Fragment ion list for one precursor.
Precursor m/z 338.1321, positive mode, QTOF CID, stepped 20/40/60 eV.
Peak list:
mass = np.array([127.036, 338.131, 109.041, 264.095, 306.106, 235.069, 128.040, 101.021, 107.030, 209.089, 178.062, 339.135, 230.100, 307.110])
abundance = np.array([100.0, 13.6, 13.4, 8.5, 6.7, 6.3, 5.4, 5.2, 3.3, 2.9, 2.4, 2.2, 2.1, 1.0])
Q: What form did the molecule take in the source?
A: [M+H]+
Q: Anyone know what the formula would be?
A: C16H17F2N3O3
Q: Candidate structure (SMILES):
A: COC(=O)CCN(Cc1ccc(F)c(F)c1)C(=O)c1cc(C)n[nH]1
